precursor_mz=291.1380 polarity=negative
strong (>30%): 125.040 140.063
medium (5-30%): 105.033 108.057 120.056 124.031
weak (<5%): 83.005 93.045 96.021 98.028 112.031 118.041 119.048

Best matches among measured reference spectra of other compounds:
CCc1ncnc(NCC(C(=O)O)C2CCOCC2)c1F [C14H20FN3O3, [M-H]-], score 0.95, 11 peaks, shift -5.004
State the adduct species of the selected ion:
[M-H]-
Determine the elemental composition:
C13H17FN6O
Fragment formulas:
140.063 C6H7FN3-; 124.031 C5H3FN3-; 108.057 C5H6N3-
Deduced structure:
CCc1ncnc(NCC2CCOC2c2ncn[nH]2)c1F
Instrument:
Bruker timsTOF Pro 2
Collision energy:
60 eV
Collision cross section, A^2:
169.8
